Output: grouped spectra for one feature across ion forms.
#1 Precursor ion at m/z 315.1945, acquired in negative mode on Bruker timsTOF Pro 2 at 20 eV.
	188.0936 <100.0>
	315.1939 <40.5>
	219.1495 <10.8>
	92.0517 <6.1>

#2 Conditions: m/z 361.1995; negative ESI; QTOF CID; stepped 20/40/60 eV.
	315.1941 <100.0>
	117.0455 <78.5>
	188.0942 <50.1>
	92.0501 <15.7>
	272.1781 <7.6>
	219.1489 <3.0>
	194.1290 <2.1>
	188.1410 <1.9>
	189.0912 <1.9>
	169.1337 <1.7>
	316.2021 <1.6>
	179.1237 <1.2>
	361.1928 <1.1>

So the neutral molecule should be 316.2018 from 315.1945 as [M-H]-; 316.2013 from 361.1995 as [M+HCOO]-.
1. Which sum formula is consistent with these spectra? C16H24N6O
2. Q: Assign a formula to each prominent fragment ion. from the [M+HCOO]- precursor, 315.1941 C16H23N6O-; 188.0942 C9H10N5-; 92.0501 C6H6N-
3. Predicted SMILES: CCC(C)(CC)NC(=O)NC(C)c1nnnn1-c1ccccc1
